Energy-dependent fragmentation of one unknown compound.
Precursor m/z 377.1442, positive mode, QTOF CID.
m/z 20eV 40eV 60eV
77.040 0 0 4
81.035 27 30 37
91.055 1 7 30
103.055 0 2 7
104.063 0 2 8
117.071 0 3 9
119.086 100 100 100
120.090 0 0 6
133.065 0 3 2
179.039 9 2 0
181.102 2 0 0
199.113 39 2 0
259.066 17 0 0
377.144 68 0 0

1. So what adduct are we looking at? [M+H]+
2. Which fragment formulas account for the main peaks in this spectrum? 259.066 C12H11N4OS+; 119.086 C9H11+; 91.055 C7H7+; 81.035 C5H5O+
3. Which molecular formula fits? C21H20N4OS
4. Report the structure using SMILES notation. Cc1ccc(CSc2nnc(-c3ccccn3)n2Cc2ccco2)cc1C
5. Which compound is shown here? 2-(5-{[(3,4-dimethylphenyl)methyl]sulfanyl}-4-[(furan-2-yl)methyl]-4H-1,2,4-triazol-3-yl)pyridine
